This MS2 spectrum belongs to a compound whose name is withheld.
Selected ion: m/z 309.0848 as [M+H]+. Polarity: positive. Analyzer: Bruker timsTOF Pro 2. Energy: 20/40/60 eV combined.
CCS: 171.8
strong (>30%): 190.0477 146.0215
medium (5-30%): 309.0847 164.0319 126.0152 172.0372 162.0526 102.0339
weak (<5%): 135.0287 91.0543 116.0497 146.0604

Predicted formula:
C15H11F3N2O2
Propose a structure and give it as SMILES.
N#Cc1ccc(OCCn2cc(C(F)(F)F)ccc2=O)cc1
